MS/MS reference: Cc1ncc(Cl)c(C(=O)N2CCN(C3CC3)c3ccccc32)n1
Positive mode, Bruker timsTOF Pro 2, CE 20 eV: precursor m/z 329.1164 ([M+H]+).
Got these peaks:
133.076=0.04 <C8H9N2+>|173.108=0.24 <C11H13N2+>|174.116=1.00 <C11H14N2+>|201.103=0.07 <C12H13N2O+>|252.113=0.02|288.090=0.10|311.106=0.09 <C17H16ClN4+>|329.117=0.76 <C17H18ClN4O+>
